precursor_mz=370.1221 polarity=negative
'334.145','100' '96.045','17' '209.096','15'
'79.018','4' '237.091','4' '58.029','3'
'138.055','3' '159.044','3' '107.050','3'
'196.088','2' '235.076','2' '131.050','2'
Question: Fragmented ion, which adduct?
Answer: [M+Cl]-
Question: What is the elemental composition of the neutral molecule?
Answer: C21H21NO3
Question: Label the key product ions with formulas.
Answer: 334.145 C21H20NO3-; 237.091 C16H13O2-; 209.096 C15H13O-
Question: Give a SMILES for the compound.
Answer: O=C(CC(c1ccccc1)c1cc(C)ccc1O)NCc1ccco1
Question: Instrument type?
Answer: Orbitrap ID-X
Question: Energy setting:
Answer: merged NCE 15/20/60
